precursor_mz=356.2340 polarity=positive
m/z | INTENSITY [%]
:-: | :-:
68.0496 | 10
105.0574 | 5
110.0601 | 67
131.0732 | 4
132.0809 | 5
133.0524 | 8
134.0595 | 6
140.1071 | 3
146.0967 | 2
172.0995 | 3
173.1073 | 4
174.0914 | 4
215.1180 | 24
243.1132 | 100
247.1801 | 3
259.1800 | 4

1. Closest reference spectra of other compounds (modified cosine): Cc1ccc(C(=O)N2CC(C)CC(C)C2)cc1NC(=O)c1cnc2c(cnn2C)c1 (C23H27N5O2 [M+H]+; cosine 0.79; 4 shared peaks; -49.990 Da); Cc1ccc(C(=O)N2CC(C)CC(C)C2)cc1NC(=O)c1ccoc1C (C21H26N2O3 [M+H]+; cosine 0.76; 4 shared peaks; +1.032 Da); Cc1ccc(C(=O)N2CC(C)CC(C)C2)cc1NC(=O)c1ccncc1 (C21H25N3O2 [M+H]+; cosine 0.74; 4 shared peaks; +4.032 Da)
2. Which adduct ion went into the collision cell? [M+H]+
3. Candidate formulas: C21H29N3O2 (+2.1 ppm), C19H34NO3P (-2.6 ppm), C13H33N5O4S (+3.9 ppm), C16H27F2N7 (-8.1 ppm); 31 CHNOPSFCl formulas within 10 ppm
4. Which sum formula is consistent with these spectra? C21H29N3O2
5. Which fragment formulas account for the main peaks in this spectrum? 243.1132 C14H15N2O2+, 215.1180 C13H15N2O+, 110.0601 C6H8NO+
6. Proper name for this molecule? N-[(3,5-dimethyl-1,2-oxazol-4-yl)methyl]-5-(3,5-dimethylpiperidine-1-carbonyl)-2-methylaniline
7. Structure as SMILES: Cc1ccc(C(=O)N2CC(C)CC(C)C2)cc1NCc1c(C)noc1C
8. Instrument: Bruker timsTOF Pro 2
9. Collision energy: 40 eV
10. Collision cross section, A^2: 184.4
